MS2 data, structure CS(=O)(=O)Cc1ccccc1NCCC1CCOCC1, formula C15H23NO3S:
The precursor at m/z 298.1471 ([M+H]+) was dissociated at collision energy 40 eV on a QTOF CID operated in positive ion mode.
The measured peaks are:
218.1546 (999, C14H20NO+), 172.1125 (338, C12H14N+), 146.0970 (563, C10H12N+), 120.0812 (603, C8H10N+), 118.0654 (311, C8H8N+), 93.0702 (212, C7H9+), 91.0543 (226, C7H7+), 83.0489 (554, C5H7O+)
